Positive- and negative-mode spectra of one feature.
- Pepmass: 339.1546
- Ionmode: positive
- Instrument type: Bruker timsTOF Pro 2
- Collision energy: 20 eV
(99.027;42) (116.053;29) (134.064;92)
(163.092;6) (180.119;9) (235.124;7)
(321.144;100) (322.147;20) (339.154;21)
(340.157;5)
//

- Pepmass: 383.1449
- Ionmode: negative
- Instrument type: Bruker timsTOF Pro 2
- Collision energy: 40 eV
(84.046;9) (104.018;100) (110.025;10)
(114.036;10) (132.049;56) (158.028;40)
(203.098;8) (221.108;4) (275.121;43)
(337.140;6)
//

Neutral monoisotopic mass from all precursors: 338.1473 from 339.1546 as [M+H]+, 338.1467 from 383.1449 as [M+HCOO]-.
Q: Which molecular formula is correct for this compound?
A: C17H23FN2O2S
Q: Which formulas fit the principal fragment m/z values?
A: from the [M+HCOO]- precursor, 275.121 C15H16FN2O2-; 158.028 C6H8NO2S-; 132.049 C5H10NOS-; 104.018 C3H6NOS-; 84.046 C4H6NO-
Q: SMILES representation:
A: C(NC(=O)NCC1(O)CCSC1)C1(c2ccc(F)cc2)CCC1
